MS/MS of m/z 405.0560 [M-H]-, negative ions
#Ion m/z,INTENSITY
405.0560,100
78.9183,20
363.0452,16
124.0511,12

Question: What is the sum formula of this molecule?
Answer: C17H19BrN4O3
Question: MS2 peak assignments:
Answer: 363.0452 C15H16BrN4O2-, 124.0511 C5H6N3O-, 78.9183 Br-
Question: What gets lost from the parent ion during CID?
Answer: C2H2O (ketene) to 363.0452
Question: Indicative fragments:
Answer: 78.9183 = bromide
Question: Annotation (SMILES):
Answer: COc1ccc(Br)c(C(=O)N2CCC(n3cc(NC(C)=O)cn3)C2)c1
Question: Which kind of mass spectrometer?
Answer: Orbitrap ID-X
Question: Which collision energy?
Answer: 20% (normalized)
